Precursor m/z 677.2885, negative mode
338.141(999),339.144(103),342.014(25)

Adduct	[2M-H]-
Formula	C17H22FNO5
Fragments	338.141 C17H21FNO5-
Instrument	Bruker timsTOF Pro 2
Collision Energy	20 eV
Ccs	251.1
